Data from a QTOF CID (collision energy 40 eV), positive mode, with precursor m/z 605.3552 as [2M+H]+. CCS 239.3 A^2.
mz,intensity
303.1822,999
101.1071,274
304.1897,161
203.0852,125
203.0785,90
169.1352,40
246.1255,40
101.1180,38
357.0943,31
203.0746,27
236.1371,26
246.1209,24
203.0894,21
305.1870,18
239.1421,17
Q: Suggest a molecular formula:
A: C16H22N4O2
Q: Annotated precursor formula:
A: C32H45N8O4+
Q: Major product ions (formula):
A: 303.1822 C16H23N4O2+; 169.1352 C9H17N2O+; 101.1071 C5H13N2+
Q: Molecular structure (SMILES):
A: CC1CN(C(=O)CCCc2ccc3[nH]c(=O)[nH]c3c2)CCN1
Q: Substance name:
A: 5-[4-(3-methylpiperazin-1-yl)-4-oxobutyl]-2,3-dihydro-1H-1,3-benzodiazol-2-one
